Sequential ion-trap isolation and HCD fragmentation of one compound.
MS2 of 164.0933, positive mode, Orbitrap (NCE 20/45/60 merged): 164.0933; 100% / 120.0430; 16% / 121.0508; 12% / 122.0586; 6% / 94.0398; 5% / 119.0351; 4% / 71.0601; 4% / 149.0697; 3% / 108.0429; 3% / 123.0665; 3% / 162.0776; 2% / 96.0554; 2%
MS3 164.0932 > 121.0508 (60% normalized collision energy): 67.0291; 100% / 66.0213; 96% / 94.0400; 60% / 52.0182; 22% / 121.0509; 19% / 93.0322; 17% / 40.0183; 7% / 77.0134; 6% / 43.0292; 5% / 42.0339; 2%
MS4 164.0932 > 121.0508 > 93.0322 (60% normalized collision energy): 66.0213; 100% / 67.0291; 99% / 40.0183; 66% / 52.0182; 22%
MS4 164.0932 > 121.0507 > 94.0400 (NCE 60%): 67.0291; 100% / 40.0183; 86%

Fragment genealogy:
C7H10N5+ -(C2H5N)-> C5H5N4+ -(CH2N)-> C4H3N3+
C7H10N5+ -(C2H5N)-> C5H5N4+ -(CHN)-> C4H4N3+
ADDUCT	[M+H]+
FORMULA	C7H9N5
NAME	6-dimethylaminopurine
SMILES	CN(C)c1ncnc2nc[nH]c12
